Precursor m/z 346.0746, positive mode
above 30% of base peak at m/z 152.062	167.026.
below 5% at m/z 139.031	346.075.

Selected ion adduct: [M+H]+. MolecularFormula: C17H13ClFN3O2. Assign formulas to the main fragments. 167.026 C9H8ClO+; 152.062 C7H7FN3+; 139.031 C8H8Cl+. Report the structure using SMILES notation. O=C(Nc1n[nH]c2ccc(F)cc12)C1CCOc2ccc(Cl)cc21. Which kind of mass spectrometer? Orbitrap ID-X. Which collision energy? 30% (normalized).
